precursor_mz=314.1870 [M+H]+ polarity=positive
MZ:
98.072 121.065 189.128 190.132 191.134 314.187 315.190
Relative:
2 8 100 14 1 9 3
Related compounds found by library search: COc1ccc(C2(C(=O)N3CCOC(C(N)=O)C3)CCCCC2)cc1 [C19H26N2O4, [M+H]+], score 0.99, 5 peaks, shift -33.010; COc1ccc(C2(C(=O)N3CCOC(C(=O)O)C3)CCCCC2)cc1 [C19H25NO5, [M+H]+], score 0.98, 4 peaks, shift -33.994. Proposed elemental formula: C18H23N3O2. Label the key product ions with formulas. 189.128 C13H17O+, 121.065 C8H9O+. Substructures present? amide, methoxy, benzene ring, pyrazole. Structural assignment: C1CCCC(C(=O)NCc2cc[nH]n2)(c2ccc(OC)cc2)C1. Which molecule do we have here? 1-(4-methoxyphenyl)-N-[(1H-pyrazol-3-yl)methyl]cyclohexane-1-carboxamide. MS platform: Bruker timsTOF Pro 2. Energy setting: 20 eV. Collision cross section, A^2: 178.8.
